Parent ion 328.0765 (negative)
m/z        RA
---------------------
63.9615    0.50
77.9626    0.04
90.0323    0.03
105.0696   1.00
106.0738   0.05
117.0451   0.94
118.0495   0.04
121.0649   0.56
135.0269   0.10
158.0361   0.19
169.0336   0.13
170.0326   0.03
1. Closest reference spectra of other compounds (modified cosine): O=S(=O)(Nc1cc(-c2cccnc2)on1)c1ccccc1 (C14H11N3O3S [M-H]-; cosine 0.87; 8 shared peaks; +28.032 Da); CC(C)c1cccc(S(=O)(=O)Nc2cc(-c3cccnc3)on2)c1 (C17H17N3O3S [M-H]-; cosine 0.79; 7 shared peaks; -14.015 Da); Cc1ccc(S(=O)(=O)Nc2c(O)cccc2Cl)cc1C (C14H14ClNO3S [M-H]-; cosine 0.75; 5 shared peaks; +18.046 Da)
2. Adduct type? [M-H]-
3. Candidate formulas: C16H15N3O3S (+1.1 ppm), C14H20NO4PS (-3.9 ppm), C17H16NO4P (+6.3 ppm), C11H21FNO5PS (-7.4 ppm), C16H12FN3O4 (+7.9 ppm); 70 CHNOPSFCl formulas within 10 ppm
4. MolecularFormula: C16H15N3O3S
5. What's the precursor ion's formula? C16H14N3O3S-
6. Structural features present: sulfonamide; benzene ring; pyridine
7. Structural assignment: Cc1ccc(C)c(S(=O)(=O)Nc2cc(-c3cccnc3)on2)c1
8. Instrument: Bruker timsTOF Pro 2
9. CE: 60 eV
10. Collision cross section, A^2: 187.4
